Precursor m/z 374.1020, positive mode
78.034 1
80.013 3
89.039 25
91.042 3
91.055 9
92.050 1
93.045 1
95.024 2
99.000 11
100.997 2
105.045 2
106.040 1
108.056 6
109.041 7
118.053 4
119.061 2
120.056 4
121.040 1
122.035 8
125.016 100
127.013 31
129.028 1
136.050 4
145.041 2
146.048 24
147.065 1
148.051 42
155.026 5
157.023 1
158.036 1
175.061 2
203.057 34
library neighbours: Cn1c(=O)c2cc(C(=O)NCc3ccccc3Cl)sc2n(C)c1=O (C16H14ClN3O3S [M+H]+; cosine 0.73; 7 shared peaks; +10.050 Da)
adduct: [M+H]+
formula: C17H16ClN5O3
rdbe: 12
name: N-[(5-chloro-2-methoxyphenyl)methyl]-5-methyl-1-(6-oxo-1,6-dihydropyridazin-3-yl)-1H-pyrazole-4-carboxamide
smiles: COc1ccc(Cl)cc1CNC(=O)c1cnn(-c2ccc(=O)[nH]n2)c1C
instrument: Bruker timsTOF Pro 2
collision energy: 60 eV
ccs: 193.5
